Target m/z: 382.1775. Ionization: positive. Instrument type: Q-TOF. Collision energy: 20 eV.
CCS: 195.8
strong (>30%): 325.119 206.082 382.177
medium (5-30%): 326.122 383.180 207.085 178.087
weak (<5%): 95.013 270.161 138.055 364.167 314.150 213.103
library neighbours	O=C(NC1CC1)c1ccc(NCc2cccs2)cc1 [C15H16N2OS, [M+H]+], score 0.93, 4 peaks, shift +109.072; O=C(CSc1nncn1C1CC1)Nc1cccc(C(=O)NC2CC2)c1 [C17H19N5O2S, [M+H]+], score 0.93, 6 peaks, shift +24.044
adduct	[M+H]+
formula	C21H23N3O4
precursor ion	C21H24N3O4+
groups	amide; benzene ring; piperidine; furan
smiles	O=C(NC1CC1)c1cccc(NC(=O)C2CCCN(C(=O)c3ccco3)C2)c1
name	N-[3-(cyclopropylcarbamoyl)phenyl]-1-(furan-2-carbonyl)piperidine-3-carboxamide
